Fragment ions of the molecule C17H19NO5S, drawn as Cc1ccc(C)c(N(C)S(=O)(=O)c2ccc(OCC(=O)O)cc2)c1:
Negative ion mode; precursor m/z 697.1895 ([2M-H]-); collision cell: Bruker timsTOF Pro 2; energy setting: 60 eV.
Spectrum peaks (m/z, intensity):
mz = [108.022, 155.989, 290.086]
intensity = [8, 46, 100]
annotation = ["", "C6H4O3S-", "C15H16NO3S-"]
